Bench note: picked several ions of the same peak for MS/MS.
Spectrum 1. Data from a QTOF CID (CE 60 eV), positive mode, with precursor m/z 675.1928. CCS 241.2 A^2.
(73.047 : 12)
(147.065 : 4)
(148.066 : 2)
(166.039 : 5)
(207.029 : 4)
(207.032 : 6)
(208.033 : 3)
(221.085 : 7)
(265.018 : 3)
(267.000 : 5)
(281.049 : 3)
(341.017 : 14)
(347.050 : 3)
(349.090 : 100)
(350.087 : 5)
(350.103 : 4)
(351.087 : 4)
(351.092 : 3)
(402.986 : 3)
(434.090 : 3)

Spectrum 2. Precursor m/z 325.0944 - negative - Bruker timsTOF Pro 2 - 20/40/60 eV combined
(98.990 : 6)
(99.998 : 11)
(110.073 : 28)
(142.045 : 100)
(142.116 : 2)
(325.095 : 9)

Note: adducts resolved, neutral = 326.1018 from 675.1928 as [2M+Na]+, 326.1017 from 325.0944 as [M-H]-.
{"formula": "C14H16F2N4OS", "fragments": "from the [M-H]- precursor, 142.045 C5H8N3S-; 99.998 C2H2N3S-", "name": "N-(3,5-difluorophenyl)-3-{[4-(propan-2-yl)-4H-1,2,4-triazol-3-yl]sulfanyl}propanamide", "smiles": "CC(C)n1cnnc1SCCC(=O)Nc1cc(F)cc(F)c1"}
